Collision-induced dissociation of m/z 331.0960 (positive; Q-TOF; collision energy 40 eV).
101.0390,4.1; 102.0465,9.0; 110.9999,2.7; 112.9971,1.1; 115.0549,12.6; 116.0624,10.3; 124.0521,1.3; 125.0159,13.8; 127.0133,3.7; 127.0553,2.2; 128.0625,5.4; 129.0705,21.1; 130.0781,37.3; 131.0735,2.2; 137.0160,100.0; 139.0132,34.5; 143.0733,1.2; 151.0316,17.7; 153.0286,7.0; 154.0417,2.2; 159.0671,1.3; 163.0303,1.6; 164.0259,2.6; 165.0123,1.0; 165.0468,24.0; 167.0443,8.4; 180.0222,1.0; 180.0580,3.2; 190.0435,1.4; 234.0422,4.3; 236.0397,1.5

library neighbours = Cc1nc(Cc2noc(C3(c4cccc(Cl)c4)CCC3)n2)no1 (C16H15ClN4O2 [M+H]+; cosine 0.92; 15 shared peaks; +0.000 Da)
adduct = [M+H]+
formula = C16H15ClN4O2
smiles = Cc1nc(Cc2noc(C3(c4ccc(Cl)cc4)CCC3)n2)no1
